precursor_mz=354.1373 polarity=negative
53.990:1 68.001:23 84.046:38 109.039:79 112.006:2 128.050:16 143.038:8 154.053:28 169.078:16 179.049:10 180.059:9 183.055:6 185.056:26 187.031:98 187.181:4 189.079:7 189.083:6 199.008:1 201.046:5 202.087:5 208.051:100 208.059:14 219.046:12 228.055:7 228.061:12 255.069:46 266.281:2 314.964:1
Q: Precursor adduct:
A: [M-H]-
Q: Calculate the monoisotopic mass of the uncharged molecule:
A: 355.1445
Q: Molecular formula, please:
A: C18H18FN5O2
Q: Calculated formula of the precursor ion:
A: C18H17FN5O2-
Q: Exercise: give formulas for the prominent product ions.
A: 208.051 C12H6N3O-; 109.039 C5H5N2O-; 68.001 C2N2O-
Q: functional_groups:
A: amide, benzene ring, pyrazole, aryl fluoride
Q: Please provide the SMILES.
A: Cc1cc(C)n(-c2ccc(C(=O)NCc3nnc(C4CC4)o3)cc2F)n1
Q: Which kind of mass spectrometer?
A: Bruker timsTOF Pro 2
Q: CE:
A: 60 eV
Q: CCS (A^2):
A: 196.8
